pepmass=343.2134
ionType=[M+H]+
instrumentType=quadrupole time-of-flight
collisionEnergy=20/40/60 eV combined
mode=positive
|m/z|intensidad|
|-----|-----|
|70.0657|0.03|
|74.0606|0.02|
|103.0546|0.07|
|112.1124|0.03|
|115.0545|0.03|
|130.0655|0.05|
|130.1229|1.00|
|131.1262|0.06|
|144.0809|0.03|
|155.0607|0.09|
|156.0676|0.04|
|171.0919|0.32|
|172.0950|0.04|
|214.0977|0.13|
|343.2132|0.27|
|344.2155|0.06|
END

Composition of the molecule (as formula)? C19H26N4O2. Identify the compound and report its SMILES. C(C)C1(C)CN(C(=O)NCc2cccc(-c3cnn(C)c3)c2)CCO1.
